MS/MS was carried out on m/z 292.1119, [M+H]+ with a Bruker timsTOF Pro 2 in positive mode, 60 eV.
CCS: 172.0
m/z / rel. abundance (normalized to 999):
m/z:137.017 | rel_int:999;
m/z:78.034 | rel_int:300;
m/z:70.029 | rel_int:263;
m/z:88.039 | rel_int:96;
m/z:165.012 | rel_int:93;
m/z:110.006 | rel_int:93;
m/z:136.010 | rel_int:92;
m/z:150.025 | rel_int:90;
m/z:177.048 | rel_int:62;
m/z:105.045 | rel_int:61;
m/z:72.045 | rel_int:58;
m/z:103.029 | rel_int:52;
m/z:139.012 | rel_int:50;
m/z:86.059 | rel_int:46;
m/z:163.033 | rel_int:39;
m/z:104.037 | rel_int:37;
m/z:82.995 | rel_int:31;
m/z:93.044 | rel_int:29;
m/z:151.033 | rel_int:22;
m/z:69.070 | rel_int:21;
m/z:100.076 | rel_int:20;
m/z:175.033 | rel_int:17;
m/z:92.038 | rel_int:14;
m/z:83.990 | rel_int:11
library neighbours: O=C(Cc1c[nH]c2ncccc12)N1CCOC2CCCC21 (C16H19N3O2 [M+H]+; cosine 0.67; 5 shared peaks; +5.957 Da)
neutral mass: 291.1041
formula: C14H17N3O2S
diagnostic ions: 100.076 = methylene-morpholinium
smiles: CCC1(C)COCCN1C(=O)c1nc2cnccc2s1
